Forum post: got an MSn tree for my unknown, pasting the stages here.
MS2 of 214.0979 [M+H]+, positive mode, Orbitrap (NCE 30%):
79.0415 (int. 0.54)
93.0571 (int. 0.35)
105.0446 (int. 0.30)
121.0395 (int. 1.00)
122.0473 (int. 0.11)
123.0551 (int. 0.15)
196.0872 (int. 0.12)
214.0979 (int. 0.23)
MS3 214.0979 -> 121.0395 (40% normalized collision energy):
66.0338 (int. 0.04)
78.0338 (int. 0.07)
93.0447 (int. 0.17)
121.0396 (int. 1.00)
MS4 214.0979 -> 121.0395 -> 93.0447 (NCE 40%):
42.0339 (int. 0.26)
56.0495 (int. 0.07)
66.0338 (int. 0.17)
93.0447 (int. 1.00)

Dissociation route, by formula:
C12H12N3O+ -(C6H7N)-> C6H5N2O+ -(CO)-> C5H5N2+
Elemental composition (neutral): C12H11N3O
Compound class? Organoheterocyclic compounds > Pyridines and derivatives > Pyridinecarboxylic acids and derivatives
Compound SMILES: c1cccc(NNC(=O)c2ccncc2)c1
